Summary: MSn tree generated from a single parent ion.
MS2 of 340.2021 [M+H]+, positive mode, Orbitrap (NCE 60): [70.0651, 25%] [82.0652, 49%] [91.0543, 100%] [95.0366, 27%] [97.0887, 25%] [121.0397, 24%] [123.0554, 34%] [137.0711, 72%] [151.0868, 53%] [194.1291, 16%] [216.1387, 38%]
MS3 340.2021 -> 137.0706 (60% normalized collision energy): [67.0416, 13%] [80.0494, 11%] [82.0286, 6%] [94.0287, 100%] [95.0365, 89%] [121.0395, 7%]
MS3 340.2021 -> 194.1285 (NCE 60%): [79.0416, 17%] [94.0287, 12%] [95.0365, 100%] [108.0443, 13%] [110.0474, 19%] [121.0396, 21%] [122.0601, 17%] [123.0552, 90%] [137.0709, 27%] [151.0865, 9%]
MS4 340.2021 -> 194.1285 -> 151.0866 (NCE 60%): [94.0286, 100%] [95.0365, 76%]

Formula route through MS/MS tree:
C20H26N3O2+ -(C13H17NO)-> C7H9N2O+
C20H26N3O2+ -(C10H10O)-> C10H16N3O+ -(C2H5N)-> C8H11N2O+
FORMULA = C20H25N3O2
SMILES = COc1cnccc1N1CCN(C(=O)C(C)Cc2ccccc2)CC1
